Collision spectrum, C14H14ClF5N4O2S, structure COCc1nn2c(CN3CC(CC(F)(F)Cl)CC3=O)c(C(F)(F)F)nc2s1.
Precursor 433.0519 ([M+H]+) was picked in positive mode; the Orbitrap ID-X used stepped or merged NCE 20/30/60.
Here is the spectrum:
45.034	38	C2H5O+
102.995	4
132.062	5	C6H8F2N+
168.039	24	C6H9ClF2N+
196.034	87	C7H9ClF2NO+
232.035	5
250.026	100	C8H7F3N3OS+
433.052	15	C14H15ClF5N4O2S+
